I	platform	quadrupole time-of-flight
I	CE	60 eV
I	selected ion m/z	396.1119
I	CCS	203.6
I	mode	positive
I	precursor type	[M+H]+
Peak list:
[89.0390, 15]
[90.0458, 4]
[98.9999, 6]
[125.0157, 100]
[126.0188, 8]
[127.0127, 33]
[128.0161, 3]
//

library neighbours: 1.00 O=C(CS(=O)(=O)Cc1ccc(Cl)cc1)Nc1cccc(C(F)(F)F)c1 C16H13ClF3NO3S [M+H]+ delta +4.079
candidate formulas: C21H18ClN3O3 (+2.4 ppm), C11H16ClF2N9O3 (+3.4 ppm), C14H25Cl2F2NO5 (-8.0 ppm), C16H20F3NO5S (+8.1 ppm); 162 CHNOPSFCl formulas within 10 ppm
formula: C21H18ClN3O3
smiles: o1nc(C)cc1C(=O)Nc1ccc2c(c1)CCC(=O)N2Cc1ccc(Cl)cc1
